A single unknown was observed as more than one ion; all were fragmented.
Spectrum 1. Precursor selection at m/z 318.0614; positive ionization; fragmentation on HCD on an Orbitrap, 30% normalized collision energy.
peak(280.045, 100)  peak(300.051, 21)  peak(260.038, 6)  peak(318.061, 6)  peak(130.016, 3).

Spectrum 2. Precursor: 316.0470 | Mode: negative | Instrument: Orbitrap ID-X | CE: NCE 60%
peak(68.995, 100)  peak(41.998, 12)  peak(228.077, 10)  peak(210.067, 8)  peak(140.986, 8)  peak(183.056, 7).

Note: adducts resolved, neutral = 317.0541 from 318.0614 as [M+H]+; 317.0543 from 316.0470 as [M-H]-.
FORMULA: C13H11ClF3N3O
FRAGMENTS: from the [M+H]+ precursor, 300.051 C13H10ClF3N3+, 280.045 C13H9ClF2N3+, 260.038 C13H8ClFN3+, 130.016 C4H5ClN3+
SMILES: OC(CNc1ncc(Cl)cn1)(c1ccccc1)C(F)(F)F
